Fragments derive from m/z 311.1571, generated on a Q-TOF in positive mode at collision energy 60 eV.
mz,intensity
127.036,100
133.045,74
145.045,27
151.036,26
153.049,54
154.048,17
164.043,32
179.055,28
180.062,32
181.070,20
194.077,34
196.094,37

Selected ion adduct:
[M+H]+
Which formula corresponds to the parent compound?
C16H20F2N2O2
Q: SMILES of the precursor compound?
CN1CCC(NC(=O)C2CCOC2)C1c1ccc(F)c(F)c1
